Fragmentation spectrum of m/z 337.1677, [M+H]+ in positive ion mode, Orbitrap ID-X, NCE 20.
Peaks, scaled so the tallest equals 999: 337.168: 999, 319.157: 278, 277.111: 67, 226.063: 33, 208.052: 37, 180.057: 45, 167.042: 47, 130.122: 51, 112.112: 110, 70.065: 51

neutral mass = 336.1605
candidate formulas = C18H25ClN2O2 (-0.1 ppm), C13H25ClF4N2O (+3.8 ppm), C11H22ClFN8O (+4.5 ppm); 20 CHNOPSFCl formulas within 5 ppm
formula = C18H25ClN2O2
precursor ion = C18H26ClN2O2+
fragments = 319.157 C18H24ClN2O+; 277.111 C15H18ClN2O+; 130.122 C7H16NO+; 112.112 C7H14N+; 70.065 C4H8N+
smiles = c1ccc(Cl)c(N2CCC(C(=O)N3CCCC3CC(C)O)C2)c1
